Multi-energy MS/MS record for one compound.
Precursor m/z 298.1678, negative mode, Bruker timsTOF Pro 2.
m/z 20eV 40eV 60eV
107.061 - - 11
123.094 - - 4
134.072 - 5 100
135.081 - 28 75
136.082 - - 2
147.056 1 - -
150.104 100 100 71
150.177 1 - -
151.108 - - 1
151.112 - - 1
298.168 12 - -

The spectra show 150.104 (C8H12N3-) as the strongest signal at low energy, with 134.072 (C7H8N3-) taking its place at high energy.
By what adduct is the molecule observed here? [M-H]-
Peak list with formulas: 150.104 C8H12N3-; 134.072 C7H8N3-; 107.061 C6H7N2-
Neutral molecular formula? C16H21N5O
What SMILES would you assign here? Cc1cccc(CNC(=O)Nc2cnc(C(C)(C)C)nc2)n1
